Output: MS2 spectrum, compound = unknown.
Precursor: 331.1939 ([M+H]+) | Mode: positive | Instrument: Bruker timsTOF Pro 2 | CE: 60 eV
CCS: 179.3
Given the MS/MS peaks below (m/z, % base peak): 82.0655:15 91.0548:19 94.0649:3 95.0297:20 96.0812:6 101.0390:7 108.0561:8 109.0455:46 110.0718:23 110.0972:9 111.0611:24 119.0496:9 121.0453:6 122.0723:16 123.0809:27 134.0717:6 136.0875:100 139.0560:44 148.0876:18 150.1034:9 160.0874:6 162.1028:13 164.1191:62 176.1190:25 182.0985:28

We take [M+H]+, so the intact neutral weighs 331.1939 - 1.0073 = 330.1866 Da.
Of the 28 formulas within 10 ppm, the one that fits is C18H23FN4O (+3.1 ppm, RDBE 9).
Top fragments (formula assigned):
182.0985 C10H13FNO+, loss of C8H11N3
162.1028 C9H12N3+, loss of C9H12FNO
139.0560 C8H8FO+, loss of C10H16N4
123.0809 C8H11O+, loss of C10H13FN4
111.0611 C7H8F+, loss of C11H16N4O
110.0718 C5H8N3+, loss of C13H16FNO
109.0455 C7H6F+, loss of C11H18N4O; fluorobenzyl
95.0297 C6H4F+, loss of C12H20N4O
82.0655 C5H8N+, loss of C13H16FN3O
Structural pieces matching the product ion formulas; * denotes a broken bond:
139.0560 *CCOc1cccc(F)c1
123.0809 *CCOc1cccc(*)c1
110.0718 *c1nnc2n1CCC2
95.0297 *c1cccc(F)c1
The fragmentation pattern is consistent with Fc1cccc(OCCN2CCCC(c3nnc4n3CCC4)C2)c1, formula C18H23FN4O.
